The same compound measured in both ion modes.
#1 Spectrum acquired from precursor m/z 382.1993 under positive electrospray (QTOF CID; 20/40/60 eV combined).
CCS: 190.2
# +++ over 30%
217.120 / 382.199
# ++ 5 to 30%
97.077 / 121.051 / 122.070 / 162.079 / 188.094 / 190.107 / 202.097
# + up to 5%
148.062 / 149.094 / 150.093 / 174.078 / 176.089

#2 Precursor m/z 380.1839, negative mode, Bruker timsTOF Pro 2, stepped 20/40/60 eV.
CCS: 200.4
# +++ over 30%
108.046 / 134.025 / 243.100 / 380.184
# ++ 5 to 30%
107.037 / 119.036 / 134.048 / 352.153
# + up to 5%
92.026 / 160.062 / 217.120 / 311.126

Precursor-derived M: 381.1920 from 382.1993 as [M+H]+; 381.1912 from 380.1839 as [M-H]-.
- Neutral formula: C19H23N7O2
- Can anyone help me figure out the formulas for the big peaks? from the [M+H]+ precursor, 217.120 C10H13N6+, 202.097 C11H12N3O+, 188.094 C9H10N5+, 162.079 C7H8N5+, 97.077 C5H9N2+
- Tentative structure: CCOc1ccccc1NC(=O)CN1CCN(c2ccc3nncn3n2)CC1
